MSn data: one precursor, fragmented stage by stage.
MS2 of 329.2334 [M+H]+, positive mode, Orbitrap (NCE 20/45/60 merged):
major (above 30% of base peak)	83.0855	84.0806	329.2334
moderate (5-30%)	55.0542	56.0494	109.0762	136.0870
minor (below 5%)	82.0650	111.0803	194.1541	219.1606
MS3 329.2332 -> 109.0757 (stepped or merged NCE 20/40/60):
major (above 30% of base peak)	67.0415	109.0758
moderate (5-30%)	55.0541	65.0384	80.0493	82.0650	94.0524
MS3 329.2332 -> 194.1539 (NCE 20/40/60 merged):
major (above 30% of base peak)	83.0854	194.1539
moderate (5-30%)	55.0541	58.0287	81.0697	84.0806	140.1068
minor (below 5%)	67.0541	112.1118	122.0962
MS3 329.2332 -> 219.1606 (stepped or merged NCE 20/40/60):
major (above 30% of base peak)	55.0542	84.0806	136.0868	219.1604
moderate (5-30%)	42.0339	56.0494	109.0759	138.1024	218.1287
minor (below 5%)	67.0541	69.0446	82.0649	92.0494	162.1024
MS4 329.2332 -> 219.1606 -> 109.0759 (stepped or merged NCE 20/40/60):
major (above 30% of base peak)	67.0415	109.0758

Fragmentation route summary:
C19H29N4O+ -(C7H9N3)-> C12H20NO+
C19H29N4O+ -(C7H10O)-> C12H19N4+
{"formula": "C19H28N4O", "smiles": "C1CCCC(C(=O)N2CCC(N(c3ccncn3)C3CC3)CC2)C1"}
